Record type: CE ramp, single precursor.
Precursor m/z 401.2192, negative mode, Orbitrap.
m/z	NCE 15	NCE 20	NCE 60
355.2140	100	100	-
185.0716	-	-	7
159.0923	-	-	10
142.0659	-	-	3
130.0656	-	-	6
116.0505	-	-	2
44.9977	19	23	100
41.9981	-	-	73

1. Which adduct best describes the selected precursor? [M+HCOO]-
2. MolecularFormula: C20H28N4O2
3. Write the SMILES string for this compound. O=C(NCCc1c[nH]c2ccccc12)N1CCCC1CN1CCOCC1
